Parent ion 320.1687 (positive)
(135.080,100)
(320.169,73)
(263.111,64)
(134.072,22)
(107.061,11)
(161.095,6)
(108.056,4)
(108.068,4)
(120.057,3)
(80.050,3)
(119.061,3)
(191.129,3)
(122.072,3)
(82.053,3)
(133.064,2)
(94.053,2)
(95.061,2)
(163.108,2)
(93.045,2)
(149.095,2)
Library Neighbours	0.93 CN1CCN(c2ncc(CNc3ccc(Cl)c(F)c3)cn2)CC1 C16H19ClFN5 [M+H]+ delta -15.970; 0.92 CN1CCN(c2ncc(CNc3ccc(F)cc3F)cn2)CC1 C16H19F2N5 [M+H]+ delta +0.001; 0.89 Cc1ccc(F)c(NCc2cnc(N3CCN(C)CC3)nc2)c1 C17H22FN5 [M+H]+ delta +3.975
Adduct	[M+H]+
Formula	C16H19F2N5
Smiles	CN1CCN(c2ncc(CNc3cc(F)ccc3F)cn2)CC1
Instrument	Bruker timsTOF Pro 2
Collision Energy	stepped 20/40/60 eV
Ccs	181.8
